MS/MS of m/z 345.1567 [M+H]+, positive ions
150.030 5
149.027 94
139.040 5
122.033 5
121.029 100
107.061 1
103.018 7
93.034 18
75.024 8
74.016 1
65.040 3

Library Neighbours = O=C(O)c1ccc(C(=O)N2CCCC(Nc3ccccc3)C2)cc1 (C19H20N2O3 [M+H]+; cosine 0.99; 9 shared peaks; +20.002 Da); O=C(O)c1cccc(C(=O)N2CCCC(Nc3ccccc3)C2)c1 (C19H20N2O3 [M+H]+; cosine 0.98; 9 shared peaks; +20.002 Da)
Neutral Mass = 344.1485
Formula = C17H20N4O4
Name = 4-[4-(4-ethyl-5-oxo-4,5-dihydro-1H-1,2,4-triazol-3-yl)piperidine-1-carbonyl]benzoic acid
Smiles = C1(c2n[nH]c(=O)n2CC)CCN(C(=O)c2ccc(C(=O)O)cc2)CC1
Instrument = Bruker timsTOF Pro 2
Collision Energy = 60 eV
Ccs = 189.2
